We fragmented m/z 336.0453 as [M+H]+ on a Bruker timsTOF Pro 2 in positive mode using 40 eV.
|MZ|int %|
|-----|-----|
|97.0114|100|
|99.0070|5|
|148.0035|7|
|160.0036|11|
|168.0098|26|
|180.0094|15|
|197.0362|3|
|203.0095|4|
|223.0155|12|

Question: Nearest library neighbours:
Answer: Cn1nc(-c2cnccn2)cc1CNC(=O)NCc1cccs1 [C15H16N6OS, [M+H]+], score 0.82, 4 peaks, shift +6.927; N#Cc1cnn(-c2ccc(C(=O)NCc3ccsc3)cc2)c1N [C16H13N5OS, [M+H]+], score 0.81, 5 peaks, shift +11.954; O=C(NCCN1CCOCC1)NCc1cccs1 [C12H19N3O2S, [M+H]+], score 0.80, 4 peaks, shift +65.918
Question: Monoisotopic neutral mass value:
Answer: 335.0374
Question: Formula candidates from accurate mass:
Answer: C12H12F3N3OS2 (+1.9 ppm), C13H12ClF2NO5 (+2.4 ppm), C14H13ClF3NOS (+6.5 ppm), C11H14NO9P (-7.7 ppm); 96 CHNOPSFCl formulas within 10 ppm
Question: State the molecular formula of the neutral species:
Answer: C12H12F3N3OS2
Question: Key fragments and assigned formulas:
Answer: 223.0155 C7H6F3N2OS+; 180.0094 C6H5F3NS+; 168.0098 C5H5F3NS+
Question: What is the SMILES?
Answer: C(F)(F)(F)c1csc(CCNC(=O)NCc2cccs2)n1
